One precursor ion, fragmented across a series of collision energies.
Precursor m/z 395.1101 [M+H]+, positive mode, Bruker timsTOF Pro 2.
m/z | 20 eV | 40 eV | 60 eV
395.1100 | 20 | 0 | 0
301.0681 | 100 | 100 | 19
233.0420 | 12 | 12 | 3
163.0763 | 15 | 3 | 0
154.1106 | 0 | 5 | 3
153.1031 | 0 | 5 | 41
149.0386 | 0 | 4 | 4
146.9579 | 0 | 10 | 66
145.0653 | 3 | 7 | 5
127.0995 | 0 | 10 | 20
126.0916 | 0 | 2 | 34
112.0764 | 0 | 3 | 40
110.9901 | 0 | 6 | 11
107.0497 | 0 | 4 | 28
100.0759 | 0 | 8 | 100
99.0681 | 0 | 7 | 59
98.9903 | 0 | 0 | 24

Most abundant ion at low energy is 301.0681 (C12H17N2O3S2+); at high energy it is 100.0759 (C5H10NO+).
fragments: 301.0681 C12H17N2O3S2+; 163.0763 C10H11O2+; 153.1031 C8H13N2O+; 146.9579 C4H3O2S2+; 127.0995 C7H13NO+; 126.0916 C7H12NO+; 112.0764 C6H10NO+; 107.0497 C7H7O+
formula: C18H22N2O4S2
smiles: c1ccc(S(=O)(=O)N2CCN(C(=O)CCCOc3ccccc3)CC2)s1
